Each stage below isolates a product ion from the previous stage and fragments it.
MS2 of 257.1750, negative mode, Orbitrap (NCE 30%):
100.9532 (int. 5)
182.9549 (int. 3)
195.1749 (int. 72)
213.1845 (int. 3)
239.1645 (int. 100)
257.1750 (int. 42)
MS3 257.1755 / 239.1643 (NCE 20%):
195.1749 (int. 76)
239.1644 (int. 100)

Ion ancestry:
C14H25O4-, minus H2O gives C14H23O3-
{"adduct": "[M-H]-", "formula": "C14H26O4", "class": "Fatty acids and conjugates", "np_class": "Fatty acids; Fatty Acids and Conjugates; Dicarboxylic acids", "name": "Tetradecanedioic acid", "smiles": "O=C(O)CCCCCCCCCCCCC(=O)O", "reported_from": "Pinus radiata, Arabidopsis thaliana"}
